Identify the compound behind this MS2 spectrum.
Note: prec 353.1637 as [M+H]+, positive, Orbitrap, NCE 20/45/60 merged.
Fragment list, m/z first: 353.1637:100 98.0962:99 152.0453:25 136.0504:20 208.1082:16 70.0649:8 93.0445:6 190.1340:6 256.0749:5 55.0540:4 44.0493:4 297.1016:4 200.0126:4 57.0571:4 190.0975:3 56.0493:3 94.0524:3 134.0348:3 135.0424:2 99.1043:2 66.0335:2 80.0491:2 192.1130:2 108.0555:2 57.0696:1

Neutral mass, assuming [M+H]+: 353.1637 - 1.0073 = 352.1564 Da.
26 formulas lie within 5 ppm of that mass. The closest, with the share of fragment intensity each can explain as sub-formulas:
C11H25ClN8OS +1.0 ppm, 83%
C16H24N4O3S -1.4 ppm, 98%
C10H25N8O2PS +1.5 ppm, 92%
C16H21FN4O4 +4.9 ppm, 95%
The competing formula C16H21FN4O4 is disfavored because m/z 297.1016, explained by C16H24N4O3S as C12H17N4O3S+, is not a subformula ion of it.
Most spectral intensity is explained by C16H24N4O3S; it sits at -1.4 ppm with RDBE 7.
So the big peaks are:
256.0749 C10H14N3O3S+, loss of C6H11N
136.0504 C6H6N3O+, loss of C10H19NO2S
98.0962 C6H12N+, loss of C10H13N3O3S
70.0649 C4H8N+, loss of C12H17N3O3S
55.0540 C4H7+, loss of C12H18N4O3S
Compound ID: 6-(AZEPANE-1-SULFONYL)-2-BUTYL-2H,3H-[1,2,4]TRIAZOLO[4,3-A]PYRIDIN-3-ONE; molecular formula C16H24N4O3S; SMILES CCCCn1nc2ccc(S(=O)(=O)N3CCCCCC3)cn2c1=O
